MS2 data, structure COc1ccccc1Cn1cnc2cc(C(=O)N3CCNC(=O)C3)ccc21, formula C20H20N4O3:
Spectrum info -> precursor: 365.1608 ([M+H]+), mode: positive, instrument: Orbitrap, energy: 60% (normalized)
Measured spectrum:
(65.038,47) [C5H5+] (91.054,999) [C7H7+] (93.070,165) [C7H9+] (107.049,45) [C7H7O+] (109.064,279) [C7H9O+] (119.060,63) [C7H7N2+] (121.064,324) [C8H9O+]
